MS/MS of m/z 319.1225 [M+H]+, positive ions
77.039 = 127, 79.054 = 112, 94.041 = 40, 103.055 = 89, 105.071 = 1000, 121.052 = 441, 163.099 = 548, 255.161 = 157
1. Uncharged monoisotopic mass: 318.1150
2. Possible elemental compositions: C15H18N4O2S (+0.6 ppm), C10H24FN2O4PS (-8.2 ppm), C15H23FO2S2 (+9.0 ppm); 57 CHNOPSFCl formulas within 10 ppm
3. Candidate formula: C15H18N4O2S
4. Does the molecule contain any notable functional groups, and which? nitrile; sulfonamide; benzene ring; pyrazole
5. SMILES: O=S(=O)(Cc1ccccc1C)Nc1nn(C(C)C)cc1C#N
6. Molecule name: N-[4-cyano-1-(propan-2-yl)-1H-pyrazol-3-yl]-1-(2-methylphenyl)methanesulfonamide
7. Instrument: Bruker timsTOF Pro 2
8. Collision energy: 20/40/60 eV combined
9. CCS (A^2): 168.1
